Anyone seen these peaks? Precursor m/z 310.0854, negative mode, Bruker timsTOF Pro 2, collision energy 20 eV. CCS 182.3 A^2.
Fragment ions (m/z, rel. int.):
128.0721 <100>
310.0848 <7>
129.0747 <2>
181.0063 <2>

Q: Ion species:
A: [M-H]-
Q: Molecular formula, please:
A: C15H18ClNO4
Q: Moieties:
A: carboxylic acid; amide; methoxy; benzene ring; piperidine; aryl chloride
Q: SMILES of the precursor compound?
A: COc1ccc(Cl)cc1CC(=O)N1CCCCC1C(=O)O
